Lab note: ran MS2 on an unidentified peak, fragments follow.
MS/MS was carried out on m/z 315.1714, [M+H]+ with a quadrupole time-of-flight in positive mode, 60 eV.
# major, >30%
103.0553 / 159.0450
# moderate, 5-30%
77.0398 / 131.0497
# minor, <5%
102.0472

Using [M+H]+, the arithmetic 315.1714 - 1.0073 gives 314.1641 Da for M.
For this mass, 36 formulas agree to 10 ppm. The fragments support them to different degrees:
C11H22N8OS +1.3 ppm, 100%
C18H22N2O3 +3.4 ppm, 100%
C13H20F2N6O -8.1 ppm, 100%
Result: C18H22N2O3 (+3.4 ppm, RDBE 9). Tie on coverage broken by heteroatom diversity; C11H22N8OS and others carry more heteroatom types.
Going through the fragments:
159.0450 C10H7O2+, loss of C8H16N2O
131.0497 C9H7O+, loss of C9H16N2O2
103.0553 C8H7+, loss of C10H16N2O3
77.0398 C6H5+, loss of C12H18N2O3; phenyl
On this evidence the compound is 4-[1-(2-methyl-1-benzofuran-3-carbonyl)pyrrolidin-3-yl]morpholine (C18H22N2O3), SMILES Cc1oc2ccccc2c1C(=O)N1CCC(N2CCOCC2)C1.
Why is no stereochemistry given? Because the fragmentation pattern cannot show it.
